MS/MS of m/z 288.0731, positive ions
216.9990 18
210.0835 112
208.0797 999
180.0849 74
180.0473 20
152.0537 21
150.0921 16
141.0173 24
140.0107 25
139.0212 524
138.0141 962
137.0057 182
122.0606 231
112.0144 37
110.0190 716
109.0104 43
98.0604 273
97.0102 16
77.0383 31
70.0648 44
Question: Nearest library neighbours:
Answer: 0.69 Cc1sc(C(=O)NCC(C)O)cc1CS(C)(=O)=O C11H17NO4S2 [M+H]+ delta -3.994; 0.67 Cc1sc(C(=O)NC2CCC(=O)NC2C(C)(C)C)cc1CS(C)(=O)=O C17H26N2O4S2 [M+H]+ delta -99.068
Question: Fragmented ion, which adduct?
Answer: [M+H]+
Question: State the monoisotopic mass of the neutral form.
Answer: 287.0650
Question: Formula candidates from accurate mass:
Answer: C12H17NO3S2 (+2.9 ppm), C9H15F2NO5S (+6.7 ppm), C10H6FN9O (-7.4 ppm), C11H12F2N3O2P (+8.0 ppm), C12H10ClN7 (-9.7 ppm); 37 CHNOPSFCl formulas within 10 ppm
Question: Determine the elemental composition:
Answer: C12H17NO3S2
Question: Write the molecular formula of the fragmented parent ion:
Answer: C12H18NO3S2+
Question: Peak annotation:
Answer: 208.0797 C11H14NOS+; 138.0141 C7H6OS+; 110.0190 C6H6S+
Question: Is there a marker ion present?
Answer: 70.0648 = pyrrolinium (proline/pyrrolidine immonium)
Question: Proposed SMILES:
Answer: Cc1sc(C(=O)N2CCCC2)cc1CS(C)(=O)=O
Question: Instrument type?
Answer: Bruker timsTOF Pro 2
Question: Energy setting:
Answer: 40 eV
Question: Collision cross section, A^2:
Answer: 163.4
